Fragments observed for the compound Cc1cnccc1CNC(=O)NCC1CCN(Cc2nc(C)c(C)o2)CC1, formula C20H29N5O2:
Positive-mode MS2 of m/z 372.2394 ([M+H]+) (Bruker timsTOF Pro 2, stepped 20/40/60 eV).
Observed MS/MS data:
- Dominant [30-100%]: 110.0607, 110.0970, 153.1027, 250.1550
- Intermediate [5-30%]: 123.0923, 141.1031, 149.0714, 232.1436, 275.1870, 372.2400
- Minor [0-5%]: 81.0704, 84.0820, 94.0664, 98.0974, 106.0657, 127.1219
Collision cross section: 184.7
